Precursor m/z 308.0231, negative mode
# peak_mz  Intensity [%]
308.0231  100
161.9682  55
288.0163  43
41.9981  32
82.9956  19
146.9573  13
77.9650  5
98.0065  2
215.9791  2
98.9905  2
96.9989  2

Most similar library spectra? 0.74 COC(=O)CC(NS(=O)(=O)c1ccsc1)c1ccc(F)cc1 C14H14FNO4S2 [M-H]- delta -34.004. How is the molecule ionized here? [M-H]-. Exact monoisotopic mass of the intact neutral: 309.0305. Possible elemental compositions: C11H13F2NO3S2 (-0.4 ppm), C8H12ClN5O4S (+1.7 ppm), C12H6F3N5S (+2.5 ppm), C8H14F3NO4S2 (-4.1 ppm), C10H12FNO7S (-4.8 ppm); 34 CHNOPSFCl formulas within 5 ppm. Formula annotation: C11H13F2NO3S2. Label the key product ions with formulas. 288.0163 C11H11FNO3S2-, 161.9682 C4H4NO2S2-, 41.9981 CNO-. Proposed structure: O=C(NS(=O)(=O)c1ccsc1)C1CCCC(F)(F)C1. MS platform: Orbitrap ID-X. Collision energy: stepped or merged NCE 20/45/60.
